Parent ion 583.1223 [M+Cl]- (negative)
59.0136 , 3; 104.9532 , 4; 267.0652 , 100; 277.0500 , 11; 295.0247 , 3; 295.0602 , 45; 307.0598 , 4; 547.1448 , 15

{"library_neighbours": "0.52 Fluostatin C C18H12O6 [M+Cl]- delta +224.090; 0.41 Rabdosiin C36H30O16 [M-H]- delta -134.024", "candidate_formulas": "C26H28O13 (-0.2 ppm), C23H34ClN2O7PS (+2.9 ppm), C19H24F3N8O6P (+3.7 ppm); 335 CHNOPSFCl formulas within 5 ppm", "formula": "C26H28O13", "fragments": "547.1448 C26H27O13-, 295.0602 C17H11O5-, 277.0500 C17H9O4-", "diagnostic_ions": "59.0136 = acetate or sugar cross-ring ion", "np_class": "Shikimates and Phenylpropanoids > Isoflavonoids", "groups": "phenol, alcohol, glycoside, benzene ring", "name": "Puerarin 6''-O-xyloside", "smiles": "O=c1c(-c2ccc(O)cc2)coc2c(C3OC(COC4OCC(O)C(O)C4O)C(O)C(O)C3O)c(O)ccc12", "reported_from": "Pueraria montana", "instrument": "Orbitrap ID-X", "collision_energy": "merged NCE 15/20/60"}
